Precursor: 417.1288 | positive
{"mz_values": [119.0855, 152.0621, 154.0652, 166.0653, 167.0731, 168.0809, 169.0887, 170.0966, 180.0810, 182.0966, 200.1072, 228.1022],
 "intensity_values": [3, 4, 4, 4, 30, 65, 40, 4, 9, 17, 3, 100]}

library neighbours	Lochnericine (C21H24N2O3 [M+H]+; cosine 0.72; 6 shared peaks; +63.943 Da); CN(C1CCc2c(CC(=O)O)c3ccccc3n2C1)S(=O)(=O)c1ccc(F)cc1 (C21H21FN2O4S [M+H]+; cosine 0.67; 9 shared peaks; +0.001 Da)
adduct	[M+H]+
formula	C21H21FN2O4S
class	Organoheterocyclic compounds > Indoles and derivatives > Carbazoles
groups	carboxylic acid, sulfonamide, benzene ring, indole, aryl fluoride
smiles	CN(C1CCc2c(c3ccccc3n2CC(=O)O)C1)S(=O)(=O)c1ccc(F)cc1
instrument	Orbitrap ID-X, MSn scans merged into one pseudo-MS2
collision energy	NCE 20/30/40/60 merged
